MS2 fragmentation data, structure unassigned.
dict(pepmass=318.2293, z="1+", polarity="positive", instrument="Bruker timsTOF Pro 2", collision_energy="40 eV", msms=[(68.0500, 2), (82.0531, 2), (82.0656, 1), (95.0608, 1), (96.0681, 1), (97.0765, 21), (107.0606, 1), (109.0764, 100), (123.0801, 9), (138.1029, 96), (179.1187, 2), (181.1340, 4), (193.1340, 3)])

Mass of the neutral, [M+H]+ basis: 318.2293 - 1.0073 = 317.2220 Da
Candidate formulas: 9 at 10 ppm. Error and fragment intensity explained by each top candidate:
C17H27N5O +1.5 ppm, 100%
C14H28FN5O2 -2.1 ppm, 98%
C15H32N3O2P -3.8 ppm, 98%
C14H31N5OS -9.2 ppm, 98%
Tie-break: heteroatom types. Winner C17H27N5O (+1.5 ppm, RDBE 7); runner-up C14H28FN5O2 needs more element kinds.
So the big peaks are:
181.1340 C10H17N2O+, loss of C7H11N3
138.1029 C7H12N3+, loss of C10H16N2O
123.0801 C8H11O+, loss of C9H17N5
109.0764 C6H9N2+, loss of C11H19N3O
97.0765 C5H9N2+, loss of C12H19N3O
Substructure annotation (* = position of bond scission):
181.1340 *C1CCCOC1c1ccnn1CC
138.1029 *CNCCc1cn(C)cn1
109.0764 *CCc1cn(C)cn1
The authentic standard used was {[(2R,3S)-2-(1-ethyl-1H-pyrazol-5-yl)oxan-3-yl]methyl}[2-(1-methyl-1H-imidazol-4-yl)ethyl]amine, C17H27N5O, SMILES CCn1nccc1C1OCCCC1CNCCc1cn(C)cn1.
